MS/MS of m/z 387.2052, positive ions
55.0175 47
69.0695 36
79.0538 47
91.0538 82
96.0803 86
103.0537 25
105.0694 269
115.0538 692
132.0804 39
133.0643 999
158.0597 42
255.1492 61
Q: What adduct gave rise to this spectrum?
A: [M+H]+
Q: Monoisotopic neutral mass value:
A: 386.1994
Q: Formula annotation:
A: C25H26N2O2
Q: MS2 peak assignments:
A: 133.0643 C9H9O+; 115.0538 C9H7+; 105.0694 C8H9+
Q: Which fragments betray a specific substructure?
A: 91.0538 = benzyl/tropylium
Q: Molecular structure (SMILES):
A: CCC(CC)(C1=NC2c3ccccc3CC2O1)C1=NC2c3ccccc3CC2O1
Q: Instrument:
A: Orbitrap ID-X
Q: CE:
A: 60% (normalized)
